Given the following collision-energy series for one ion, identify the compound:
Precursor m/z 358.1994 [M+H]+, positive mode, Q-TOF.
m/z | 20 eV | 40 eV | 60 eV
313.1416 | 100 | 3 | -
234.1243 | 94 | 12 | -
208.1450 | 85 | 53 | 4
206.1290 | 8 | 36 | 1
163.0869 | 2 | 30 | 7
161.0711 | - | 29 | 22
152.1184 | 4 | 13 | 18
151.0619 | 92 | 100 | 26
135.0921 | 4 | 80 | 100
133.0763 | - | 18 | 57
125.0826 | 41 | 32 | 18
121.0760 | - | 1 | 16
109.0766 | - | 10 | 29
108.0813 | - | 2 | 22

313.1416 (C15H17N6O2+) dominates at low energy and 135.0921 (C8H11N2+) at high energy.
1. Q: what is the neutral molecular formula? C17H23N7O2
2. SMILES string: CCN1C(=O)CC(C(=O)Nc2nncn2C2CC2)C1c1cnn(C)c1C
